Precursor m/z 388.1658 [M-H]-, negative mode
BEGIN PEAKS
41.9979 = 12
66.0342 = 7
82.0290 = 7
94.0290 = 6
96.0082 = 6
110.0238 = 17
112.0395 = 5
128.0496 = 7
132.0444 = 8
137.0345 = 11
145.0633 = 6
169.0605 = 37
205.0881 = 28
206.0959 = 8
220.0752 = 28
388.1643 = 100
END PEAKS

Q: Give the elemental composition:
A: C23H23N3O3
Q: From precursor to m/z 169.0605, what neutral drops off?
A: C16H13N
Q: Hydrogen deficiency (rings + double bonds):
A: 14
Q: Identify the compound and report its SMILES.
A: COc1cc(CCC(=O)NCC(c2ccccc2)c2c[nH]c3ccccc23)on1
Q: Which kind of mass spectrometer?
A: Orbitrap ID-X
Q: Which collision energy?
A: stepped or merged NCE 20/30/60
